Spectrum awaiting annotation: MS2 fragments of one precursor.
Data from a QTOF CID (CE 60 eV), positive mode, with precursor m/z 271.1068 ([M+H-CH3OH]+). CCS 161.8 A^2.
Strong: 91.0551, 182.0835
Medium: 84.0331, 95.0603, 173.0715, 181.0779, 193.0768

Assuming [M+H-CH3OH]+, subtracting the adduct gives 271.1068 + 31.0189 = 302.1257 Da for the neutral.
10 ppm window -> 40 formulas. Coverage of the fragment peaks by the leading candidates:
C10H19N6O3P +0.4 ppm, 100%
C9H15FN8O3 +2.1 ppm, 100%
C16H18N2O4 -3.0 ppm, 100%
C14H23O5P -8.5 ppm, 92%
Tie-break: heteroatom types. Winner C16H18N2O4 (-3.0 ppm, RDBE 9); runner-up C10H19N6O3P needs more element kinds.
Assigned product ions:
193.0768 C13H9N2+, loss of C2H6O3
181.0779 C12H9N2+, loss of C3H6O3
95.0603 C5H7N2+, loss of C10H8O3
91.0551 C7H7+, loss of C8H8N2O3; benzyl/tropylium
ID: COC(=O)c1[nH]c(C)cc1NC(=O)Cc1ccccc1OC  FORMULA: C16H18N2O4
